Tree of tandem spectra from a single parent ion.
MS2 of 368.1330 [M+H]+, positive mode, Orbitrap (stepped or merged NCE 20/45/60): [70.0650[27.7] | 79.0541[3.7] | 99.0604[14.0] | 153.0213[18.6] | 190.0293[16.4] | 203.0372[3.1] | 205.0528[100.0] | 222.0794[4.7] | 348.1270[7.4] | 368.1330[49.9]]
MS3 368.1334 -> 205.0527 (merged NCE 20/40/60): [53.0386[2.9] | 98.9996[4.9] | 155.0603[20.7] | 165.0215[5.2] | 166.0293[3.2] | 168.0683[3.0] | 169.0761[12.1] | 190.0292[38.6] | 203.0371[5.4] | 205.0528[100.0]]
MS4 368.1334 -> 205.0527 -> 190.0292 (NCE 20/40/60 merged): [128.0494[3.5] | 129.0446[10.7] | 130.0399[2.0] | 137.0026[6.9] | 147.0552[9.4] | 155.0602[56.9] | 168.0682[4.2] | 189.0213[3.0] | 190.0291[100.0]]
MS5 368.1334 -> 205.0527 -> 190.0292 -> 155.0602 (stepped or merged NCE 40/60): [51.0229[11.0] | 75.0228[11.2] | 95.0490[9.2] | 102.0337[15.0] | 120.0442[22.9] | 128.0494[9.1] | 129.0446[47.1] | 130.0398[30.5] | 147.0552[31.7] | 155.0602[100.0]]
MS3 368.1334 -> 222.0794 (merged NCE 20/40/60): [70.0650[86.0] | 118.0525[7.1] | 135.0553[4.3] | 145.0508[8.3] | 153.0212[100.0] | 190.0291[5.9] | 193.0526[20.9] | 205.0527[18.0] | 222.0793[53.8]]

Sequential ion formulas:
C18H21ClF2N3O+ -(C7H11F2NO)-> C11H10ClN2+ -(CH3)-> C10H7ClN2+ -(Cl)-> C10H7N2+
C18H21ClF2N3O+ -(C7H8F2O)-> C11H13ClN3+
Formula:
C18H20ClF2N3O
Structure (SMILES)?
O=C(C1CCC(F)(F)CC1)N1CCCC1c1nc2ccc(Cl)cc2[nH]1
